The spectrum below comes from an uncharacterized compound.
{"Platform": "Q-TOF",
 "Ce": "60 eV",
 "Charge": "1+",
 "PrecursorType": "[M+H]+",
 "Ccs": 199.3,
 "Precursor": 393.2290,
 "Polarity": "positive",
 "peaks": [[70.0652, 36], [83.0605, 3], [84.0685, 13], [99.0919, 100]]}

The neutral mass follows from [M+H]+ as 393.2290 - 1.0073 = 392.2217 Da.
Elemental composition C23H28N4O2 (+1.3 ppm, RDBE 12), picked from 54 formulas within 10 ppm.
Breaking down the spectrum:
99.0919 C5H11N2+, loss of C18H18N2O2
84.0685 C4H8N2+, loss of C19H21N2O2
83.0605 C4H7N2+, loss of C19H22N2O2
70.0652 C4H8N+, loss of C19H21N3O2
Fragment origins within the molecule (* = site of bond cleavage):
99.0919 *C1CNCCN1C
84.0685 *C1CNCCN1*
83.0605 *C1CNCCN1*
The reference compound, COc1ccc(C(CNC(=O)C2CNCCN2C)c2c[nH]c3ccccc23)cc1, has the formula C23H28N4O2.
